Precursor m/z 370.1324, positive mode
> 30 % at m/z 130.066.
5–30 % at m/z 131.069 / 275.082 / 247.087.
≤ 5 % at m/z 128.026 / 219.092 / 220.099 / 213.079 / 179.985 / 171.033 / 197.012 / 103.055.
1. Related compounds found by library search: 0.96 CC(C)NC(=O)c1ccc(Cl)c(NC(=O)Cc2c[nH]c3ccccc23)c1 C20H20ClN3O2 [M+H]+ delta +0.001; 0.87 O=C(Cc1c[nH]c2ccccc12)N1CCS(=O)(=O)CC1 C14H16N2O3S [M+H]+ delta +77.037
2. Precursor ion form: [M+NH4]+
3. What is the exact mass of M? 352.0994
4. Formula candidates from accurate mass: C18H16N4O2S (-2.3 ppm), C14H18F2O8 (+4.5 ppm), C10H23ClFN2O6P (+5.5 ppm); 111 CHNOPSFCl formulas within 10 ppm
5. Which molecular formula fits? C18H16N4O2S
6. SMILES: COc1cccc2c1N(C(=O)c1cnc(-c3ncccn3)s1)CCC2
7. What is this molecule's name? 8-methoxy-1-[2-(pyrimidin-2-yl)-1,3-thiazole-5-carbonyl]-1,2,3,4-tetrahydroquinoline
8. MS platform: Bruker timsTOF Pro 2
9. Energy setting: 40 eV
10. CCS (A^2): 193.3
